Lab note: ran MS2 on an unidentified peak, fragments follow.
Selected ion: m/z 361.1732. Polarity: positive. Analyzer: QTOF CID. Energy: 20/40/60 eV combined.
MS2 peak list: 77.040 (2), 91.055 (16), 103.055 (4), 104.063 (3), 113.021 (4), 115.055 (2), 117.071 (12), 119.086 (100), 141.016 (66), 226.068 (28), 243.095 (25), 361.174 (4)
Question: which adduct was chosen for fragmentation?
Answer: [M+H]+
Question: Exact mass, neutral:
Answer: 360.1649
Question: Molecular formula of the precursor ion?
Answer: C20H23F2N2O2+
Question: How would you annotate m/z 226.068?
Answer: C11H10F2NO2+
Question: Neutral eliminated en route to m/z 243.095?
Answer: C9H10
Question: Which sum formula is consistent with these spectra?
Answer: C20H22F2N2O2
Question: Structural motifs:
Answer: amide, benzene ring, aryl fluoride
Question: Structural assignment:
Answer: Cc1ccccc1C(C)NC(=O)CCCNC(=O)c1ccc(F)cc1F
